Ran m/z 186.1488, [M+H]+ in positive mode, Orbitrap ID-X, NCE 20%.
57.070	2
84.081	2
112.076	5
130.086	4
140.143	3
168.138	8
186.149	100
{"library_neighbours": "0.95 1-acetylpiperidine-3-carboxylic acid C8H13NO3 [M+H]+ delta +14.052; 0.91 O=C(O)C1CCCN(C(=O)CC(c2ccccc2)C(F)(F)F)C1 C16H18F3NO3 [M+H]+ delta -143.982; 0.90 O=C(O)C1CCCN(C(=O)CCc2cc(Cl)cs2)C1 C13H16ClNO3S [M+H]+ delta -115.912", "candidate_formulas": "C10H19NO2 (-0.3 ppm)", "formula": "C10H19NO2", "smiles": "CC(C)CN1CCCC(C(=O)O)C1", "name": "1-isobutylpiperidine-3-carboxylic acid"}
